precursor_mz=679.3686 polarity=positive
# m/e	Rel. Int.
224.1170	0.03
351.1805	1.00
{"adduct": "[2M+Na]+", "formula": "C18H24N4O2", "smiles": "Cc1cc(C)cc(-n2nc(NC(=O)NCC3CCCO3)cc2C)c1", "instrument": "Bruker timsTOF Pro 2", "collision_energy": "40 eV", "ccs": "267.5"}
